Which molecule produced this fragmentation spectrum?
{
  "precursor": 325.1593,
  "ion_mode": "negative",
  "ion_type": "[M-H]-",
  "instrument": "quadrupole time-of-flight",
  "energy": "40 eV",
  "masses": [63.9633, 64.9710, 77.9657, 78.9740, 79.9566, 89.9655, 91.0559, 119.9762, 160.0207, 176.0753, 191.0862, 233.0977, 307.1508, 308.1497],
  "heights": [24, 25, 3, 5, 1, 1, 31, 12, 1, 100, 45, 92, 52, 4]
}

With [M-H]- as the ion type, we get M = 325.1593 + 1.0073 = 326.1666.
Mass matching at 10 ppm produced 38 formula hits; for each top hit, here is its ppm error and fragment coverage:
C16H26N2O3S +0.5 ppm, 99%
C13H27FN2O4S -3.0 ppm, 99%
C10H27N6O2PS +3.7 ppm, 94%
C13H30N2O3S2 -9.8 ppm, 91%
Tie-break: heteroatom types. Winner C16H26N2O3S (+0.5 ppm, RDBE 5); runner-up C13H27FN2O4S needs more element kinds.
Assign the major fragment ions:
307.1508 C16H23N2O2S-, loss of water (H2O)
233.0977 C9H17N2O3S-, loss of toluene (C7H8)
191.0862 C7H15N2O2S-, loss of C9H10O
176.0753 C7H14NO2S-, loss of C9H11NO
91.0559 C7H7-, loss of C9H18N2O3S
Which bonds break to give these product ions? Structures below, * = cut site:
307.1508 *C(CNS(=O)(=O)N1CC(C)CC(C)C1)Cc1ccccc1
233.0977 *C(O)CNS(=O)(=O)N1CC(C)CC(C)C1
191.0862 *NS(=O)(=O)N1CC(C)CC(C)C1
176.0753 *S(=O)(=O)N1CC(C)CC(C)C1
With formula C16H26N2O3S, the structure that explains the spectrum is CC1CC(C)CN(S(=O)(=O)NCC(O)Cc2ccccc2)C1.
A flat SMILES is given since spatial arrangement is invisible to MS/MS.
